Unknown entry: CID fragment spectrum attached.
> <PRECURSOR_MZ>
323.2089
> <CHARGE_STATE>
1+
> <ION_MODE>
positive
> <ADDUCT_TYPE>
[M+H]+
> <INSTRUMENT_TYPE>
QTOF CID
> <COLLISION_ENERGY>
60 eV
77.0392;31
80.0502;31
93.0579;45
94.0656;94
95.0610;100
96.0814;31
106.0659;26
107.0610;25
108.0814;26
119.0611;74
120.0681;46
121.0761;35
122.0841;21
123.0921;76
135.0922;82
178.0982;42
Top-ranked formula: C16H26N4O3. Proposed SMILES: N1(C(=O)NCc2c(C3CC3)cnn2C)CC(OC)CC1(C)CO.
